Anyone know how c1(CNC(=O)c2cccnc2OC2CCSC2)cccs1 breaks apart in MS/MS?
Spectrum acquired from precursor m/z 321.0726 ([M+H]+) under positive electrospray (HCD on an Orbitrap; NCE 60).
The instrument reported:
strong (>30%): 97.011 [C5H5S+] 87.026 [C4H7S+]
medium (5-30%): 182.945 44.980 [CHS+]
weak (<5%): 85.011 [C4H5S+] 53.039 [C4H5+]
